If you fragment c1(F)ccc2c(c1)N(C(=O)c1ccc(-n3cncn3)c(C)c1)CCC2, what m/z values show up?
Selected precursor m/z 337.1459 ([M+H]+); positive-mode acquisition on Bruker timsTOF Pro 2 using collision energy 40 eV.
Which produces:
{"masses": [131.0611, 150.0355, 150.0718, 151.0794, 158.0719, 159.0558, 159.0794, 160.0725, 186.0667, 309.1148, 337.1464], "heights": [0.127, 0.168, 0.081, 0.067, 0.054, 0.312, 0.952, 0.131, 0.364, 0.237, 1.000], "annotation": ["", "C8H5FNO+", "C9H9FN+", "C9H10FN+", "", "", "C11H11O+", "", "C10H8N3O+", "C17H14FN4O+", "C19H18FN4O+"]}
CCS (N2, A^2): 186.9
